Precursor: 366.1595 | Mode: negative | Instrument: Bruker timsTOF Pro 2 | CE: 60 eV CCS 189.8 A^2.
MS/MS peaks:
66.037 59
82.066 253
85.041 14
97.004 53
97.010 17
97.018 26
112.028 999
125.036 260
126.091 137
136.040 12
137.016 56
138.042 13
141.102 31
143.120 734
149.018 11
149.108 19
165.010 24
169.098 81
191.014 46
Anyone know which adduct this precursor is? [M-H]-. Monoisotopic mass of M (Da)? 367.1663. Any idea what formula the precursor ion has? C18H25ClN3O3-. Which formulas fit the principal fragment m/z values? 143.120 C7H15N2O-, 125.036 C5H5N2O2-, 82.066 C5H8N-. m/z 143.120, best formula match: C7H15N2O-. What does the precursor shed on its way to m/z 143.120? C11H10ClNO2. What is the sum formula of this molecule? C18H26ClN3O3. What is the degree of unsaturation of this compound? 7. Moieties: amide, benzene ring, aryl chloride. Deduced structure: CNC(=O)C(CC(C)C)NC(=O)CC(NC(C)=O)c1ccc(Cl)cc1.
